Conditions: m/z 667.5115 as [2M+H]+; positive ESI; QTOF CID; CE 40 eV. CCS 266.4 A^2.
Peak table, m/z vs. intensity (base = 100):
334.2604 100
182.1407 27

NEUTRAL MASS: 333.2529
FORMULA: C18H31N5O
FRAGMENTS: 334.2604 C18H32N5O+; 182.1407 C8H16N5+
NAME: 1-(4,5-dimethyl-4H-1,2,4-triazol-3-yl)-4-(3,3,5-trimethylcyclohexanecarbonyl)piperazine
SMILES: Cc1nnc(N2CCN(C(=O)C3CC(C)CC(C)(C)C3)CC2)n1C
